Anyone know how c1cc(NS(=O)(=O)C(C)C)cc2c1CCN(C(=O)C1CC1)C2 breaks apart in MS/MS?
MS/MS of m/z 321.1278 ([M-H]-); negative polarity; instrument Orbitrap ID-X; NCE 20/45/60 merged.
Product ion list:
- High, above 30% of base peak: 214.111 [C13H14N2O-]	215.119 [C13H15N2O-]	321.128 [C16H21N2O3S-]
- Low, below 5%: 118.066 [C8H8N-]	213.104 [C13H13N2O-]	229.098
